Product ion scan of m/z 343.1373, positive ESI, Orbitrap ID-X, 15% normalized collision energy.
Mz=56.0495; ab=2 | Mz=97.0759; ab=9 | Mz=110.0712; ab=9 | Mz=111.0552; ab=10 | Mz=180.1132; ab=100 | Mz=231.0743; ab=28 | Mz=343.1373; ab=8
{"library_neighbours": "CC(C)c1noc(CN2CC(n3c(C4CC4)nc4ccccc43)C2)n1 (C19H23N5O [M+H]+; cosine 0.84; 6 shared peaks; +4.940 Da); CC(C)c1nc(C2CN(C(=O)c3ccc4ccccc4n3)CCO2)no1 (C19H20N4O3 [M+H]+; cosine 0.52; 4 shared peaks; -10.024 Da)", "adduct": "[M+H]+", "candidate_formulas": "C17H23FO4S (-0.2 ppm), C13H14N10O2 (-0.3 ppm), C15H17F3N4O2 (-1.0 ppm), C8H17F3N10S (-3.0 ppm), C18H24F2S2 (+3.7 ppm); 35 CHNOPSFCl formulas within 5 ppm", "formula": "C15H17F3N4O2", "precursor_ion": "C15H18F3N4O2+", "fragments": "231.0743 C10H10F3N2O+; 180.1132 C9H14N3O+; 111.0552 C5H7N2O+", "smiles": "CC(C)c1noc(CN2CC(Oc3ccnc(C(F)(F)F)c3)C2)n1"}
